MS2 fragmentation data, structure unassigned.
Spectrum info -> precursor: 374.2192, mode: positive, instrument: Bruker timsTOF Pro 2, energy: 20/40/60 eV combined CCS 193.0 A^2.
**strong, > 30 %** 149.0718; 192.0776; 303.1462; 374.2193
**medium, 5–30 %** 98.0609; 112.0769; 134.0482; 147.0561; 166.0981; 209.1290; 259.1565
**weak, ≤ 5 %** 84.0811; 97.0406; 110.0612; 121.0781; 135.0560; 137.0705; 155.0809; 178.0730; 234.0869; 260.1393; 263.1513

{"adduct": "[M+H]+", "formula": "C19H27N5O3", "groups": "amide; phenol; urea; piperidine; pyrrolidine", "smiles": "O=C(N1CCCC1)N1CCC(C(=O)N2CCCC2c2ccc(O)nn2)CC1"}
